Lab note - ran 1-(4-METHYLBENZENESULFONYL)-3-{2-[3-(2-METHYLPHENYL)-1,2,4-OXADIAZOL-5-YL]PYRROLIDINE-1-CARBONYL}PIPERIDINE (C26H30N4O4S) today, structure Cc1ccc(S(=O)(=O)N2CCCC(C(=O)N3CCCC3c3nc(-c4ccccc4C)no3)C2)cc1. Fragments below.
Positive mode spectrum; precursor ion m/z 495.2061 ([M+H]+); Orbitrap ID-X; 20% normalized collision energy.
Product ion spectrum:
mz,intensity,formula
70.0648,100,C4H8N+
230.1286,12,C13H16N3O+
238.0893,22,C12H16NO2S+
266.0844,44,C13H16NO3S+
284.0951,13,
335.1421,69,C17H23N2O3S+
363.1371,3,
495.2050,9,C26H31N4O4S+
